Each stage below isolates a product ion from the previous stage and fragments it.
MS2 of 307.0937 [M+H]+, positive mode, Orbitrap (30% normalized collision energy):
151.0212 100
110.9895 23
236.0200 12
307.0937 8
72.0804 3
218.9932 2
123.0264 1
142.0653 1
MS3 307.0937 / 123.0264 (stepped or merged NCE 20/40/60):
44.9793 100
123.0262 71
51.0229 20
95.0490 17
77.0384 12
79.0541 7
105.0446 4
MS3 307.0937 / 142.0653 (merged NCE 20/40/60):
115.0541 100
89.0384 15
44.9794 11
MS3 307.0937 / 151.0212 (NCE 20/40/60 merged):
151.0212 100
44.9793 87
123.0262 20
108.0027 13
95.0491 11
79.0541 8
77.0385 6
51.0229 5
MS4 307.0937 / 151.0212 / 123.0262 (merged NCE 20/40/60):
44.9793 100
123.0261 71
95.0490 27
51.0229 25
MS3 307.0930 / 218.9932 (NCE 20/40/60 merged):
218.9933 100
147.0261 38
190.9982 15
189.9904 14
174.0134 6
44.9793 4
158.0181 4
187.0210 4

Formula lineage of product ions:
C15H19N2OS2+, minus C8H12N2OS gives C7H7S+
C15H19N2OS2+, minus C7H12N2S gives C8H7OS+, minus CO gives C7H7S+
formula: C15H18N2OS2
smiles: n1c(C(C)(C)C)csc1NC(=O)c1ccccc1SC
